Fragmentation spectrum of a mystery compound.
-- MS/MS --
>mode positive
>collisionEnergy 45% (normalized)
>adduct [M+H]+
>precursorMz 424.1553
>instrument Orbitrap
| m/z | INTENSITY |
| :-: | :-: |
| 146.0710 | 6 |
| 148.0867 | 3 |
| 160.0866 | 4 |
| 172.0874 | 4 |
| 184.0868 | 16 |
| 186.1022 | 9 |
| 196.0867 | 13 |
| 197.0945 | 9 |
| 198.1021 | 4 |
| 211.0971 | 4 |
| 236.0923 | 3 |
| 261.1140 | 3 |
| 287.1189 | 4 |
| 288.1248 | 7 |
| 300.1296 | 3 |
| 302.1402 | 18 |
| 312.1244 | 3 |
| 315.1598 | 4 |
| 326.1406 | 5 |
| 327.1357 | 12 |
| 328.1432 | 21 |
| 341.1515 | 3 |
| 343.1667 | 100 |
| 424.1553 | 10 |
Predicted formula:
C20H21N7O2S
Give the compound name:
VEGFR-2-IN-6
2D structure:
c1(S(N)(=O)=O)cc(Nc2nccc(N(C)c3ccc4c(C)[nH]nc4c3)n2)ccc1C
